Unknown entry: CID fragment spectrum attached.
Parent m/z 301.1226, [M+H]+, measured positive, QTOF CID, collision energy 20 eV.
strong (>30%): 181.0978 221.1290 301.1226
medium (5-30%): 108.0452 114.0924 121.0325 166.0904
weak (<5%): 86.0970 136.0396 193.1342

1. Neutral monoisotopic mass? 300.1144
2. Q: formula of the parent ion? C13H21N2O4S+
3. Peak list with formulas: 221.1290 C12H17N2O2+, 181.0978 C9H13N2O2+, 121.0325 C4H9O2S+
4. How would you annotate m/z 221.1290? C12H17N2O2+
5. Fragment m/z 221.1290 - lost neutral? CH4O2S
6. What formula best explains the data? C13H20N2O4S
7. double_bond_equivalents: 5
8. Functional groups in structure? amide; sulfone
9. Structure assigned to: 3-cyclopropyl-N-ethyl-N-(1-methanesulfonylpropan-2-yl)-1,2-oxazole-5-carboxamide
10. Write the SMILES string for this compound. n1oc(C(=O)N(CC)C(C)CS(C)(=O)=O)cc1C1CC1
